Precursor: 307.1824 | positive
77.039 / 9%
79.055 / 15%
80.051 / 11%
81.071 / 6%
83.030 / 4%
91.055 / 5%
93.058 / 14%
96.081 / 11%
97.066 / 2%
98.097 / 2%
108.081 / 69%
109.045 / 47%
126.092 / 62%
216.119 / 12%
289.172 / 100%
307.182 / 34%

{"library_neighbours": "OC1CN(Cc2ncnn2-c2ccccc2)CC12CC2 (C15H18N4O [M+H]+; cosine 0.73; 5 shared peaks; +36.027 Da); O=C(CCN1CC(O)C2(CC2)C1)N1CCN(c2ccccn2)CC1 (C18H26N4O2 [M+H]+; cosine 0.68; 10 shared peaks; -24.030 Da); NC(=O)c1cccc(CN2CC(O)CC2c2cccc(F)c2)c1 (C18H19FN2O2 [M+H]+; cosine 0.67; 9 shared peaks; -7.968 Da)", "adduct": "[M+H]+", "candidate_formulas": "C17H23FN2O2 (+2.5 ppm), C9H22N8O4 (-4.2 ppm), C12H23F5N2O (+6.8 ppm); 17 CHNOPSFCl formulas within 10 ppm", "formula": "C17H23FN2O2", "fragments": "289.172 C17H22FN2O+, 126.092 C7H12NO+, 109.045 C7H6F+, 96.081 C6H10N+, 81.071 C6H9+", "diagnostic_ions": "109.045 = fluorobenzyl", "groups": "amide, alcohol, tertiary amine, benzene ring, pyrrolidine, aryl fluoride", "smiles": "CCN(Cc1cccc(F)c1)C(=O)CN1CC(O)C2(CC2)C1", "instrument": "Bruker timsTOF Pro 2", "collision_energy": "20/40/60 eV combined", "ccs": "176.1"}
